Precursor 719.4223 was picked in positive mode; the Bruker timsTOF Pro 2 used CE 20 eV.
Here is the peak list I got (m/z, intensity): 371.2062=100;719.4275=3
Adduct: [2M+Na]+
Neutral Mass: 348.2161
Formula: C18H28N4O3
Precursor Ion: C36H56N8NaO6+
Fragments: 371.2062 C18H28N4NaO3+
